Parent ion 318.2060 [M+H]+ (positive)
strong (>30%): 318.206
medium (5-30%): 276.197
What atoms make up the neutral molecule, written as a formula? C19H27NO3
Which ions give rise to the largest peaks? 276.197 C17H26NO2+
Which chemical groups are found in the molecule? ketone; methoxy; tertiary amine; benzene ring
Best-matching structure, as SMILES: COc1cc2c(cc1OC)C1C(CC(C)C)C(=O)CCN1CC2
Instrument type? Orbitrap ID-X
Energy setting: NCE 20
